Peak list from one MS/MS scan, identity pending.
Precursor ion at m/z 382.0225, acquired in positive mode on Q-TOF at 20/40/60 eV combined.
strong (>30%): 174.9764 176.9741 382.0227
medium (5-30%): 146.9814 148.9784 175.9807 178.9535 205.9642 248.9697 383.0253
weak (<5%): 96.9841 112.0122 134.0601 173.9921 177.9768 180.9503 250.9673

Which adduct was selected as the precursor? [M+H]+. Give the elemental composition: C16H10ClF2N3O2S. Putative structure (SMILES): COc1cccc(-c2nsc(NC(=O)c3cc(F)c(F)cc3Cl)n2)c1.
